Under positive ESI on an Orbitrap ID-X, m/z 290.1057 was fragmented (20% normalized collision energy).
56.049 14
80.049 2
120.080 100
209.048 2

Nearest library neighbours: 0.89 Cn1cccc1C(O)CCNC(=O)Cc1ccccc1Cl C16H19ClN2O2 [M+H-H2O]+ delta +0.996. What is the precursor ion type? [M+H-H2O]+. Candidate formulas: C10H15F2N5O4 (-0.7 ppm), C15H18ClN3O2 (+0.8 ppm), C14H18N3O3P (+1.3 ppm); 20 CHNOPSFCl formulas within 5 ppm. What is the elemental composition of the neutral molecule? C15H18ClN3O2. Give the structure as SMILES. C(O)(CCNC(=O)Nc1ccccc1Cl)c1cccn1C.
